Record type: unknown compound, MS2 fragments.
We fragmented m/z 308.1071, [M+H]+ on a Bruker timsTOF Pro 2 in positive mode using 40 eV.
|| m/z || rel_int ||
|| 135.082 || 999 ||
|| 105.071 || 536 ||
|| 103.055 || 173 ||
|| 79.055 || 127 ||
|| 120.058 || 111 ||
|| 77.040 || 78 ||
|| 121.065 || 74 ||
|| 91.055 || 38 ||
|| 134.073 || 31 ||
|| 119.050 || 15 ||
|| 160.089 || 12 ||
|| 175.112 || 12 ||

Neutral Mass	307.0991
Precursor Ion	C14H18N3O3S+
Fragments	135.082 C9H11O+, 105.071 C8H9+, 103.055 C8H7+, 79.055 C6H7+, 77.040 C6H5+
Diagnostic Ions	121.065 = methoxybenzyl; 91.055 = benzyl/tropylium; 77.040 = phenyl
Formula	C14H17N3O3S
Rdbe	8
Groups	methoxy; benzene ring
Name	4-cyclopropyl-3-[2-(4-methoxyphenyl)ethanesulfonyl]-4H-1,2,4-triazole
Smiles	COc1ccc(CCS(=O)(=O)c2nncn2C2CC2)cc1
